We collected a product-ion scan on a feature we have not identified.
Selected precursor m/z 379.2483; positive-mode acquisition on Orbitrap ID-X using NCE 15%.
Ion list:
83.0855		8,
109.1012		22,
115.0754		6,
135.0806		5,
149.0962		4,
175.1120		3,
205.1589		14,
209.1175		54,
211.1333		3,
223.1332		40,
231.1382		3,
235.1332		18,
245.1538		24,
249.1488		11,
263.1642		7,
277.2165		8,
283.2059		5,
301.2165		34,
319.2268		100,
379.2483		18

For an [M+H]+ ion, the uncharged species has mass 379.2483 - 1.0073 = 378.2410 Da.
The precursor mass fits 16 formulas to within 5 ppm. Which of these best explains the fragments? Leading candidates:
C22H34O5 +1.1 ppm, 99%
C20H36F2O2S +1.6 ppm, 73%
C16H35N4O4P +3.8 ppm, 50%
In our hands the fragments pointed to C22H34O5: +1.1 ppm, RDBE 6.
Going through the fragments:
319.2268 C20H31O3+, loss of acetic acid (C2H4O2)
301.2165 C20H29O2+, loss of C2H6O3
245.1538 C16H21O2+, loss of C6H14O3
235.1332 C14H19O3+, loss of C8H16O2
223.1332 C13H19O3+, loss of C9H16O2
209.1175 C12H17O3+, loss of C10H18O2
109.1012 C8H13+, loss of C14H22O5
Fragment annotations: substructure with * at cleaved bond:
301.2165 *C(=O)CC(C)CCC1=C(C)C(=O)C(*)C2C(C)(C)CCCC12C
245.1538 *CCC1=C(C)C(=O)C(O*)C2C(C)(C)CCCC12C
223.1332 *C(=O)C(OC(C)=O)C1C(*)(C)CCCC1(C)C
Everything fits CC(=O)OC1C(=O)C(C)=C(CCC(C)CC(=O)O)C2(C)CCCC(C)(C)C12, a C22H34O5 molecule.
Chemical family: Prenol lipids / Diterpenoids
